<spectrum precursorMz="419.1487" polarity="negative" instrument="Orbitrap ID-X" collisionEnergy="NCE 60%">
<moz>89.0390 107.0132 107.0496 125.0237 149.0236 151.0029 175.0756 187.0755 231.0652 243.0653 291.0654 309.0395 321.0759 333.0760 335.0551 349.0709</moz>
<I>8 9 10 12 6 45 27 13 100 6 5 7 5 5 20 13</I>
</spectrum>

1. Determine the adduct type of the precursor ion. [M-H]-
2. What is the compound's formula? C25H24O6
3. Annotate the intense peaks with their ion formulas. 335.0551 C19H11O6-, 231.0652 C13H11O4-, 187.0755 C12H11O2-, 175.0756 C11H11O2-, 151.0029 C7H3O4-
4. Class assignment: Phenylpropanoids and polyketides > Flavonoids
5. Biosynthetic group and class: Shikimates and Phenylpropanoids > Flavonoids
6. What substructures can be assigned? phenol; benzene ring; prenyl
7. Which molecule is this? Kuwanon A
8. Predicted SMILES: CC(C)=CCc1c(-c2ccc(O)c3c2OC(C)(C)C=C3)oc2cc(O)cc(O)c2c1=O
9. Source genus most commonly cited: Morus
